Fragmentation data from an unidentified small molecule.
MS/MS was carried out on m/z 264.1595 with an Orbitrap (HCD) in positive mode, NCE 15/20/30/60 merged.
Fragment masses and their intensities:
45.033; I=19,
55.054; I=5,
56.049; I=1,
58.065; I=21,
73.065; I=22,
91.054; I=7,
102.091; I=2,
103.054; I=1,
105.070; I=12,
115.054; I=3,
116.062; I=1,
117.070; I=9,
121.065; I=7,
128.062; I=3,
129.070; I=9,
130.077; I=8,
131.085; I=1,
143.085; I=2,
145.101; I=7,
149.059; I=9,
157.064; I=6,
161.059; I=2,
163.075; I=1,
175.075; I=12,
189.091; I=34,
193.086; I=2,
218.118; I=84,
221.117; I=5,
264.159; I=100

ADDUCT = [M+H]+
FORMULA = C15H21NO3
SMILES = CCOC1CCNC(c2ccc(C(=O)OC)cc2)C1
